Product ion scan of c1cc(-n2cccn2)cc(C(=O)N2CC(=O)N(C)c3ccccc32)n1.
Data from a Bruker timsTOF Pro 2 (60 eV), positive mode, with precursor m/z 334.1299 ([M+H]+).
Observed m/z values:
69.0451	29	C3H5N2+
75.0107	6	C5HN+
76.0186	80	C5H2N+
90.0341	10	C6H4N+
117.0452	22	C7H5N2+
133.0766	9	C8H9N2+
144.0562	100	C8H6N3+
147.0561	4	C8H7N2O+
